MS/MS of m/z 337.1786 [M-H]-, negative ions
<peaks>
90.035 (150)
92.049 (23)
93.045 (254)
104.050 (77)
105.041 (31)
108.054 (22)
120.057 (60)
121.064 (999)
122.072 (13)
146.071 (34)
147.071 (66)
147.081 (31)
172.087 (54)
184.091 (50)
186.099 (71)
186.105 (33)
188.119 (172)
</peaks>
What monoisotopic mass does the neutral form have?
338.1855
Give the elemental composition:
C18H22N6O
Key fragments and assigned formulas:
188.119 C11H14N3-; 172.087 C10H10N3-; 146.071 C8H8N3-; 121.064 C8H9O-; 120.057 C6H6N3-; 104.050 C7H6N-; 93.045 C5H5N2-; 90.035 C6H4N-
In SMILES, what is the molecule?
Cc1cc(C(=O)N2CC(c3nc(C4CC4)n[nH]3)C(C3CC3)C2)cnn1
Which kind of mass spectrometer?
Bruker timsTOF Pro 2
Collision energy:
60 eV
CCS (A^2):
196.0
